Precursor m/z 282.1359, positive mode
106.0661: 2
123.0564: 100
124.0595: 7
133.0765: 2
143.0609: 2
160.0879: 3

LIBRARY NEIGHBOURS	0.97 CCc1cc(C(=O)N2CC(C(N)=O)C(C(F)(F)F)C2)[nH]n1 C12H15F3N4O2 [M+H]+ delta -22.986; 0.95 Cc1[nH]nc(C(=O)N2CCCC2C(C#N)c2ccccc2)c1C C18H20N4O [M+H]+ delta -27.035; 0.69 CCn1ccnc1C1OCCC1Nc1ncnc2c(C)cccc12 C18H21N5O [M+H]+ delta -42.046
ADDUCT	[M+H]+
FORMULA	C15H15N5O
SMILES	CCc1cc(C(=O)Nc2cnn(-c3ccccc3)c2)[nH]n1
NAME	3-ethyl-N-(1-phenyl-1H-pyrazol-4-yl)-1H-pyrazole-5-carboxamide
INSTRUMENT	Bruker timsTOF Pro 2
COLLISION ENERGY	40 eV
CCS	171.6
